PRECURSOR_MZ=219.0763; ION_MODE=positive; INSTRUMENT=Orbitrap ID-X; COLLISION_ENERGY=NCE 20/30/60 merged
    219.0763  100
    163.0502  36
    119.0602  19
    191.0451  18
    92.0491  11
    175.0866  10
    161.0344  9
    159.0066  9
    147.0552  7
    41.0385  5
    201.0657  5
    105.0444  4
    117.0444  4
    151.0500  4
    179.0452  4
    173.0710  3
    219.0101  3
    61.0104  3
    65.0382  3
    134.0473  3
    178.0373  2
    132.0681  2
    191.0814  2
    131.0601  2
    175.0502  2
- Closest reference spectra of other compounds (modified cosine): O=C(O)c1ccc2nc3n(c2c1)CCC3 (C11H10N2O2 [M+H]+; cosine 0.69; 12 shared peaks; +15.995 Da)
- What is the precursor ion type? [M+H]+
- Neutral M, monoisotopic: 218.0691
- Top-ranked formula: C11H10N2O3
- Inferred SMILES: O=C(O)c1ccc2[nH]c(=O)n(C3CC3)c2c1
